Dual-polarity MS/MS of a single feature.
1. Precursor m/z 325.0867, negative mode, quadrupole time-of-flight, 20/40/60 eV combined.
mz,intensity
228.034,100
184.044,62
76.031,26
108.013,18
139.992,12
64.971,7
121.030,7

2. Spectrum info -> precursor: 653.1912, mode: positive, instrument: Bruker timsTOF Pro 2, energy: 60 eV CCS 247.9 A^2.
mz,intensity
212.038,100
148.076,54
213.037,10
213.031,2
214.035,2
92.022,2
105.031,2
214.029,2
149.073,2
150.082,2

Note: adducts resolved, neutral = 326.0940 from 325.0867 as [M-H]-, 326.0920 from 653.1912 as [2M+H]+.
1. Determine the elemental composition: C14H18N2O5S
2. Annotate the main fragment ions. from the [M-H]- precursor, 228.034 C9H10NO4S-; 184.044 C8H10NO2S-; 139.992 C6H4O2S-; 108.013 C2H6NO2S-; 76.031 C6H4-
3. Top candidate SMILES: C=CCNC(=O)COC(=O)c1ccc(S(=O)(=O)N(C)C)cc1
